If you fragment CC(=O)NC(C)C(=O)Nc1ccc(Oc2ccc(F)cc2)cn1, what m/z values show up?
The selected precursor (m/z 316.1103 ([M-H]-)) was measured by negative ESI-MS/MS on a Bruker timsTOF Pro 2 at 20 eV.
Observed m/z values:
112.0400 (5), 203.0624 (100), 257.0738 (7), 274.0993 (35), 316.1095 (25)
